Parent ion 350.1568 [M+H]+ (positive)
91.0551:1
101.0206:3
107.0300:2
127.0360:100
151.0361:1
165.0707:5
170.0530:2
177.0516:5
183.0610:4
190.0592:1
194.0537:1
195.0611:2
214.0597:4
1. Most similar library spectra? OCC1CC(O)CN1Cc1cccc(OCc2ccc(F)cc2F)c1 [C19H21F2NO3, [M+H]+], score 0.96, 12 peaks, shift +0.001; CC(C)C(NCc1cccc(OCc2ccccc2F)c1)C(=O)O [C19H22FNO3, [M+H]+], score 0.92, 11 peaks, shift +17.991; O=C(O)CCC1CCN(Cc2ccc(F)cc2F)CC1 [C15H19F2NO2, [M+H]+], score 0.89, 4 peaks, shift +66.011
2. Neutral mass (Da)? 349.1489
3. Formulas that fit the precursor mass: C19H21F2NO3 (+1.6 ppm), C17H23F4NS (+2.3 ppm), C17H20F5NO (+8.6 ppm); 55 CHNOPSFCl formulas within 10 ppm
4. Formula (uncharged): C19H21F2NO3
5. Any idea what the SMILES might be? OCC1CN(Cc2cccc(OCc3ccc(F)cc3F)c2)CC1O
6. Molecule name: 1-({3-[(2,4-difluorophenyl)methoxy]phenyl}methyl)-4-(hydroxymethyl)pyrrolidin-3-ol
7. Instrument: Bruker timsTOF Pro 2
8. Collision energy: 60 eV
9. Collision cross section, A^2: 179.9
